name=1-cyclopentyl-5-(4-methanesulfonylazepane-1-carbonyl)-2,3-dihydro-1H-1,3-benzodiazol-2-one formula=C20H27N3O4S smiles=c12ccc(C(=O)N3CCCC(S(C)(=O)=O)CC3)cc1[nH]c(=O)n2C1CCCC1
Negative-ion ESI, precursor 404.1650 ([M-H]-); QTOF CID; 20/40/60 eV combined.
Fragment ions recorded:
{"moz": [132.032, 200.095, 255.097, 255.102, 256.109, 324.171, 336.093, 336.102, 404.164],
 "I": [4, 4, 2, 2, 37, 41, 2, 10, 100],
 "assignment": ["", "", "", "", "C14H14N3O2-", "C19H22N3O2-", "", "C15H18N3O4S-", "C20H26N3O4S-"]}
Ion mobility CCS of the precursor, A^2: 210.7
